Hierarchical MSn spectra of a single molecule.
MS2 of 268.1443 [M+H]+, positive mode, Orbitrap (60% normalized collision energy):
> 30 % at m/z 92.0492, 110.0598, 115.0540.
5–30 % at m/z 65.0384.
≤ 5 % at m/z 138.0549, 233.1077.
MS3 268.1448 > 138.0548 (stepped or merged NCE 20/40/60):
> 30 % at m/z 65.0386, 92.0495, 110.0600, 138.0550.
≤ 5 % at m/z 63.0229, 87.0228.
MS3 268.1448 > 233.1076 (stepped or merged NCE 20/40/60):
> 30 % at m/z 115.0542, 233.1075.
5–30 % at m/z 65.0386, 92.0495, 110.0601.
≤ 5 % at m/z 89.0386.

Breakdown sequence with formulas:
C16H18N3O+ -(H5NO)-> C16H13N2+
1. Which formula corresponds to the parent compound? C16H17N3O
2. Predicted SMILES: Cc1cccc(C(=O)NC2Cc3ccccc3C2N)n1
